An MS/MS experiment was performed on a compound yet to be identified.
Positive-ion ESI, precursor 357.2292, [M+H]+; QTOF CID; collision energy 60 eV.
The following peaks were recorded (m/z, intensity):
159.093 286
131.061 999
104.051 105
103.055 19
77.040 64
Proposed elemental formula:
C20H28N4O2
Output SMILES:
CCn1nc(CN2CCCC(C(=O)N3CCOCC3)C2)c2ccccc21
Name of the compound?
1-ethyl-3-{[3-(morpholine-4-carbonyl)piperidin-1-yl]methyl}-1H-indazole
